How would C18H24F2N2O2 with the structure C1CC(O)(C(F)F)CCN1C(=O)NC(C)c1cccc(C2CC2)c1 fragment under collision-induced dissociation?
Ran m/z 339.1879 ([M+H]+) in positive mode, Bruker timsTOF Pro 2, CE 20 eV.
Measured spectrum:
strong (>30%): 145.1019 195.0946 [C7H13F2N2O2+] 339.1889 [C18H25F2N2O2+]
medium (5-30%): 152.0890 [C6H12F2NO+] 178.0686 [C7H10F2NO2+]
weak (<5%): 221.1102 [C9H15F2N2O2+]
